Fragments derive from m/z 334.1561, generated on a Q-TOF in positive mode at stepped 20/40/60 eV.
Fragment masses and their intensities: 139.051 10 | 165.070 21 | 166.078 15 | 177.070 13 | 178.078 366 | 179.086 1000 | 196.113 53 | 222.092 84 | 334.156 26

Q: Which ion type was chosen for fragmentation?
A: [M+H]+
Q: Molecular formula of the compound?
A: C20H19N3O2
Q: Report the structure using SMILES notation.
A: Cc1cc(CNC(=O)N2Cc3ccccc3-c3ccccc3C2)no1
